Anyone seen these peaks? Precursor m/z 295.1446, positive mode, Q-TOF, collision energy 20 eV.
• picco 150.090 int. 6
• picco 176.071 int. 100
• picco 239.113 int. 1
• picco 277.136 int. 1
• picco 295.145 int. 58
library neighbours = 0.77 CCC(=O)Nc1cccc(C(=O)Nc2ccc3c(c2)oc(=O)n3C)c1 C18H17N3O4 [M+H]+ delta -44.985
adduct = [M+H-2H2O]+
neutral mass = 330.1580
formula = C18H22N2O4
precursor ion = C18H19N2O2+
fragments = 176.071 C10H10NO2+, 150.090 C9H12NO+
groups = carboxylic acid; amide; lactam; benzene ring
smiles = O=C1CC(c2ccccc2)N(C(=O)C2CCC(C(=O)O)C2)CCN1
